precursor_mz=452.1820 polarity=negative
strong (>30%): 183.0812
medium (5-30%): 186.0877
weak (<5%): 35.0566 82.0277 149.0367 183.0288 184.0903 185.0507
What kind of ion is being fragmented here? [M+CH3COO]-. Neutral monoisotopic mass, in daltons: 393.1689. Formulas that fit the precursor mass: C22H23N3O4 (-1.8 ppm), C20H28NO5P (-6.0 ppm), C12H30ClFN5O4P (-6.7 ppm); 98 CHNOPSFCl formulas within 10 ppm. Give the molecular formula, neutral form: C22H23N3O4. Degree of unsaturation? 13. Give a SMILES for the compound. Cc1nnc(C2CC(O)CN2C(=O)COc2ccccc2Cc2ccccc2)o1. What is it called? 2-(2-benzylphenoxy)-1-[(2R,4R)-4-hydroxy-2-(5-methyl-1,3,4-oxadiazol-2-yl)pyrrolidin-1-yl]ethan-1-one. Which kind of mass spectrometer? Bruker timsTOF Pro 2. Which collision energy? 40 eV. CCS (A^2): 213.6.
